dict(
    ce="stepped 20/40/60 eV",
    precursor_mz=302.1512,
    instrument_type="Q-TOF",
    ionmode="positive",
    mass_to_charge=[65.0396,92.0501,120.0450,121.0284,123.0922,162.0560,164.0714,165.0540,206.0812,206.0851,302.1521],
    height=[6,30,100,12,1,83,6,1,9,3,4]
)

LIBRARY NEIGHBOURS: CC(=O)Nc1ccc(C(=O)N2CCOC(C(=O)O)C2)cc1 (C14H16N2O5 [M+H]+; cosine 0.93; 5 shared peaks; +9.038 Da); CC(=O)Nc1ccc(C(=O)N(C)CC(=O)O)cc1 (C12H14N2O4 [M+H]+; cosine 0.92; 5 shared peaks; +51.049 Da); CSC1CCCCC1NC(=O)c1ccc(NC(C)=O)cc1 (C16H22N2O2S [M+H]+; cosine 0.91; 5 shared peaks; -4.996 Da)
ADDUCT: [M+H]+
FORMULA: C16H19N3O3
GROUPS: ester, amide, benzene ring, pyrazole
SMILES: CC(=O)Nc1ccc(C(=O)OCCn2nc(C)cc2C)cc1
